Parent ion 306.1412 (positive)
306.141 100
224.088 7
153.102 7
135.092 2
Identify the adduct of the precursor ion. [M+H]+
What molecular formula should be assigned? C16H17F2N3O
Label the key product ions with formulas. 224.088 C12H12F2NO+
Any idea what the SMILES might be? Cc1cnn(CC2CN(C(=O)Cc3ccc(F)cc3F)C2)c1
MS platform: Orbitrap ID-X
CE: NCE 20%
